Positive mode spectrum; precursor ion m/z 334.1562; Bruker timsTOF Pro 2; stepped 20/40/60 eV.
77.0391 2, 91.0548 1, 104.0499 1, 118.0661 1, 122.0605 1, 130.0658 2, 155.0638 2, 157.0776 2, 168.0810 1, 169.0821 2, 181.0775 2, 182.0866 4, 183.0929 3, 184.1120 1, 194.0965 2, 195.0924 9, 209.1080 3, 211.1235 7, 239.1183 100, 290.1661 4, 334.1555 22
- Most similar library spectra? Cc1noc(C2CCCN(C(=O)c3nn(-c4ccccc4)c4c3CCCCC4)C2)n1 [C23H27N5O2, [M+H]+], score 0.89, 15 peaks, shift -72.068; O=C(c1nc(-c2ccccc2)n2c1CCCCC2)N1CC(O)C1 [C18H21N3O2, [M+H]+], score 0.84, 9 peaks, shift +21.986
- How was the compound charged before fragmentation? [M+H]+
- Composition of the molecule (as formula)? C20H19N3O2
- Give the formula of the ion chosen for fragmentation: C20H20N3O2+
- Formula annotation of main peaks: 290.1661 C19H20N3+; 239.1183 C15H15N2O+; 211.1235 C14H15N2+; 195.0924 C13H11N2+
- Functional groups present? ester, benzene ring, pyridine, pyrazole
- Predicted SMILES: O=C(Oc1cccnc1)c1nn(-c2ccccc2)c2c1CCCCC2
